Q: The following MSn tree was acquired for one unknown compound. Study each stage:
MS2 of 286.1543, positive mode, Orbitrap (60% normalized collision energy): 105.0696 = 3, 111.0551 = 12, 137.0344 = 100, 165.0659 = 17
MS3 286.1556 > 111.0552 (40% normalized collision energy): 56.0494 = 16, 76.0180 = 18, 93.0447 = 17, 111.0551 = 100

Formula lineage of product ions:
C16H20N3O2+ -(C11H13NO)-> C5H7N2O+
Ion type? [M+H]+. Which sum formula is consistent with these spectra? C16H19N3O2. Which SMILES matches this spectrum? CCn1cc(NC(=O)NC(C)c2ccccc2)ccc1=O. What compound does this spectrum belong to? 3-(1-ethyl-6-oxo-1,6-dihydropyridin-3-yl)-1-[(1S)-1-phenylethyl]urea.
